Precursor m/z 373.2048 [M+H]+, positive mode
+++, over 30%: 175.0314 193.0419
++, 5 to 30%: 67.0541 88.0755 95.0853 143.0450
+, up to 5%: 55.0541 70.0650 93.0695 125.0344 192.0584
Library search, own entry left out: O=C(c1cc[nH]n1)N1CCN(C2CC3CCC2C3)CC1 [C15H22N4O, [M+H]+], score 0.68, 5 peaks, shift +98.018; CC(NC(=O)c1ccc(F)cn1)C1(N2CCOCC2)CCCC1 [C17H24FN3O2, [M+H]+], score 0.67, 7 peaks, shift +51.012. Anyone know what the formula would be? C17H26F2N4O3. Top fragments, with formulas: 175.0314 C6H5F2N2O2+, 125.0344 C5H5N2O2+, 95.0853 C7H11+, 93.0695 C7H9+, 88.0755 C4H10NO+, 67.0541 C5H7+. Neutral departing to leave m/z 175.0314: C11H22N2O. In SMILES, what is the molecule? Cn1nc(C(=O)NCC2(N3CCOCC3)CCCCC2)cc1OC(F)F. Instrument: Orbitrap ID-X. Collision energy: NCE 60%.
